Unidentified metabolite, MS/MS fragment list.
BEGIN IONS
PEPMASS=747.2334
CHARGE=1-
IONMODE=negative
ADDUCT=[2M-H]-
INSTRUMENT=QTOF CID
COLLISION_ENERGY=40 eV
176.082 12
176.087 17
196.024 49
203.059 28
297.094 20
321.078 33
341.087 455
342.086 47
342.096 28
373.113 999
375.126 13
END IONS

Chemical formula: C15H17F3N4O4. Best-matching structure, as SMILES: COC(=O)C(CC(F)(F)F)NC(=O)Cc1c(C)nc2cc(=O)[nH]n2c1C.
